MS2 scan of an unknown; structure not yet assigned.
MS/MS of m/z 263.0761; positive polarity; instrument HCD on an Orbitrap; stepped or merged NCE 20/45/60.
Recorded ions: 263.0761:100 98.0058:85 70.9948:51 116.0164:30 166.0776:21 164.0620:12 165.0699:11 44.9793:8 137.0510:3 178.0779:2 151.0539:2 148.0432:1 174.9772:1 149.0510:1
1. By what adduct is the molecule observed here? [M+H]+
2. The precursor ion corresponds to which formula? C12H12FN4S+
3. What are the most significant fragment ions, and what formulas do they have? 166.0776 C8H9FN3+; 164.0620 C8H7FN3+; 98.0058 C4H4NS+
4. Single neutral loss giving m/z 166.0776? C4H3NS
5. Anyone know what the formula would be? C12H11FN4S
6. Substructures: aniline nitrogen, benzene ring, imidazole, thiazole, aryl fluoride
7. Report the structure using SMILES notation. Cn1c(NCc2cscn2)nc2c(F)cccc21
